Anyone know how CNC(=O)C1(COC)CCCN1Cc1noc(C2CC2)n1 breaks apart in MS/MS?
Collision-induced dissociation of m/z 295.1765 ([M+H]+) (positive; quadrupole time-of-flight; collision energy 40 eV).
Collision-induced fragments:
> 30 %: 114.092
5–30 %: 82.065; 96.081; 126.092; 136.087; 153.103
≤ 5 %: 98.060; 110.060
